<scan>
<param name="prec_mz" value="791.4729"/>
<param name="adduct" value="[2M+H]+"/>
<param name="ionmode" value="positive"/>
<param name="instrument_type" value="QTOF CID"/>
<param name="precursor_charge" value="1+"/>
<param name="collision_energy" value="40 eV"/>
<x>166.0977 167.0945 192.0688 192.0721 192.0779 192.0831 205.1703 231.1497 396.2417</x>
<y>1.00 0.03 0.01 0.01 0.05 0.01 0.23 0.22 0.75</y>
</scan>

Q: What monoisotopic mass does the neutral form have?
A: 395.2321
Q: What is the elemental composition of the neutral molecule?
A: C22H29N5O2
Q: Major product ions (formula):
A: 231.1497 C14H19N2O+, 205.1703 C13H21N2+, 166.0977 C8H12N3O+
Q: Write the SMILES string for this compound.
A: CN(C)C(=O)c1cc(NC(=O)NCC2CCCN(Cc3ccccc3)C2)ccn1
